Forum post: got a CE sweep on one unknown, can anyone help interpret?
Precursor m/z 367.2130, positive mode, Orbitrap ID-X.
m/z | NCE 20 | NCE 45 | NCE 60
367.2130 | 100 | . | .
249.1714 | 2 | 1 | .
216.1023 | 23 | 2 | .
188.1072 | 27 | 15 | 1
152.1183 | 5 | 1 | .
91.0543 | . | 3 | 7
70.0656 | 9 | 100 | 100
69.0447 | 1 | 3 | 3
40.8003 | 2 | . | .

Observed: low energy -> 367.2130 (C21H27N4O2+) base peak; high energy -> 70.0656 (C4H8N+) base peak.
{"adduct": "[M+H]+", "fragments": "216.1023 C13H14NO2+; 188.1072 C12H14NO+; 70.0656 C4H8N+", "formula": "C21H26N4O2", "smiles": "O=C(C1CCCN1C(=O)Cc1ccccc1)N1CCC(n2ccnc2)CC1"}
